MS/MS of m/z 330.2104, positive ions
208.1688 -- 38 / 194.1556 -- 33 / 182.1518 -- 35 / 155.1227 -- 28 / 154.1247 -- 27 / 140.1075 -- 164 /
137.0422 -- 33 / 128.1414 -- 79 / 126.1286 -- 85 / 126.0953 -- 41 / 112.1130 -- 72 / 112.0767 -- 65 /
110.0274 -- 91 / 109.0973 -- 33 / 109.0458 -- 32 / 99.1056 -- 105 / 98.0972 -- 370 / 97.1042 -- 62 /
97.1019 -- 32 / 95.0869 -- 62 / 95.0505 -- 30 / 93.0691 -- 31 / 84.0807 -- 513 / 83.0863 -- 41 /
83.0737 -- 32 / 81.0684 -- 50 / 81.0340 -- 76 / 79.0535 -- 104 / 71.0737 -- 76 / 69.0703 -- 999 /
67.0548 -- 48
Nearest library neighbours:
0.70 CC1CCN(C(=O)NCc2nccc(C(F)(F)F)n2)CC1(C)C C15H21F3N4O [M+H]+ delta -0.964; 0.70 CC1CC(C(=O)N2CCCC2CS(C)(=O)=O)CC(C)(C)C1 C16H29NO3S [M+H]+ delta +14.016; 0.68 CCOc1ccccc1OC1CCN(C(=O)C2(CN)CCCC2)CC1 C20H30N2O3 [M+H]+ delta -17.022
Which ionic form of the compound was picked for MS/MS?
[M+H]+
Possible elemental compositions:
C15H25F2N5O (+1.2 ppm), C17H31NO3S (+2.0 ppm), C9H28ClN9O2 (-7.1 ppm); 15 CHNOPSFCl formulas within 10 ppm
Which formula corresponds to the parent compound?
C17H31NO3S
What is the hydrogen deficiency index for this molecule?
3
Functional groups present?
amide; sulfone
Tentative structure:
C1CCCCCC1CC(=O)N1CCS(=O)(=O)C(CC)(CC)C1
Instrument:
Bruker timsTOF Pro 2
Energy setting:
60 eV
CCS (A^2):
181.4
